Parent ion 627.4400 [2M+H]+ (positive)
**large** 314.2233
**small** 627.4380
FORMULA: C19H27N3O
INSTRUMENT: Bruker timsTOF Pro 2
COLLISION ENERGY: 20 eV
CCS: 250.3
